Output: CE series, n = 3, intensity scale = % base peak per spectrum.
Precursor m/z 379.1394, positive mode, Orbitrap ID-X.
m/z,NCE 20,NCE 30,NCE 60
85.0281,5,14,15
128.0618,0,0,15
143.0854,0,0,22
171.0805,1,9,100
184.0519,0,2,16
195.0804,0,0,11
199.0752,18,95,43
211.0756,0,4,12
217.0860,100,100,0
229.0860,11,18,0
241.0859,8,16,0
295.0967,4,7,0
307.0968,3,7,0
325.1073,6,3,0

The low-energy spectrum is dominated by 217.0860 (C13H13O3+), the high-energy spectrum by 171.0805 (C12H11O+).
Question: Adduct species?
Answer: [M+H]+
Question: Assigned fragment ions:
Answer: 241.0859 C15H13O3+; 229.0860 C14H13O3+; 217.0860 C13H13O3+; 211.0756 C14H11O2+; 199.0752 C13H11O2+; 195.0804 C14H11O+; 184.0519 C12H8O2+; 171.0805 C12H11O+
Question: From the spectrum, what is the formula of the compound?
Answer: C19H22O8
Question: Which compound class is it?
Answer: Organic oxygen compounds > Organooxygen compounds > Carbohydrates and carbohydrate conjugates
Question: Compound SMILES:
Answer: CC(=O)c1c(C)cc2cccc(O)c2c1OC1OC(CO)C(O)C(O)C1O
Question: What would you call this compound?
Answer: Ethanone, 1-[1-(beta-D-glucopyranosyloxy)-8-hydroxy-3-methyl-2-naphthalenyl]-
